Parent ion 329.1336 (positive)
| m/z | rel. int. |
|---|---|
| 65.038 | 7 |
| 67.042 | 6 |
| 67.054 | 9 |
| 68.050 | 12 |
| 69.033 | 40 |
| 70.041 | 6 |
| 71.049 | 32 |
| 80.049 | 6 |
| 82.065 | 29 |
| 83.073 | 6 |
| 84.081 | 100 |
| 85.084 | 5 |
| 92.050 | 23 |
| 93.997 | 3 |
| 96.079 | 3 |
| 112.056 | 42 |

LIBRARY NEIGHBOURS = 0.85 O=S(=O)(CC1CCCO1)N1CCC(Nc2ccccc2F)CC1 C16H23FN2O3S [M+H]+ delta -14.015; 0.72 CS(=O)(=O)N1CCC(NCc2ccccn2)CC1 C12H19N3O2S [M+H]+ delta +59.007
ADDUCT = [M+H]+
NEUTRAL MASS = 328.1257
CANDIDATE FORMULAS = C15H21FN2O3S (+1.9 ppm), C10H17ClN10O (-3.7 ppm), C18H20N2O2S (+5.4 ppm), C13H21ClN6S (+8.0 ppm), C12H23Cl2FN4O (+9.2 ppm); 59 CHNOPSFCl formulas within 10 ppm
FORMULA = C15H21FN2O3S
PRECURSOR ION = C15H22FN2O3S+
FRAGMENTS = 112.056 C6H7FN+, 92.050 C6H6N+, 84.081 C5H10N+, 82.065 C5H8N+, 71.049 C4H7O+, 69.033 C4H5O+, 68.050 C4H6N+, 67.054 C5H7+
GROUPS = aniline nitrogen, sulfonamide, benzene ring, piperidine, aryl fluoride
SMILES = O=S(=O)(C1CCOC1)N1CCC(Nc2ccccc2F)CC1
NAME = N-(2-fluorophenyl)-1-(oxolane-3-sulfonyl)piperidin-4-amine
INSTRUMENT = Bruker timsTOF Pro 2
COLLISION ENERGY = 60 eV
CCS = 168.2
